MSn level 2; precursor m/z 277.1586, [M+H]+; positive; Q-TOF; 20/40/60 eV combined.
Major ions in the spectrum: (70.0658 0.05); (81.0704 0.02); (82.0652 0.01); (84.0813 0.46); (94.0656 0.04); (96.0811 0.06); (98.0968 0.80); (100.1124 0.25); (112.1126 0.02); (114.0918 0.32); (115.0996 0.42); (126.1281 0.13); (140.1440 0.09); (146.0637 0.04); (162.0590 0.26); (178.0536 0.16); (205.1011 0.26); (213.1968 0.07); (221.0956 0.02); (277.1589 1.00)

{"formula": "C12H24N2O3S", "rdbe": "2", "groups": "sulfonamide, morpholine", "smiles": "CC1(C)CN(S(=O)(=O)N2CCCCCC2)CCO1", "name": "1-[(2,2-dimethylmorpholin-4-yl)sulfonyl]azepane"}
